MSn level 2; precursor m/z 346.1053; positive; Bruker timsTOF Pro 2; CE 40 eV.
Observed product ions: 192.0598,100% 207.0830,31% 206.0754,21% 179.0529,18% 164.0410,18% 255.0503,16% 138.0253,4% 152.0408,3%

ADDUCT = [M+H]+
FORMULA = C17H19N3OS2
SMILES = Cc1nc(NCCS(=O)Cc2ccccc2)c2c(C)csc2n1
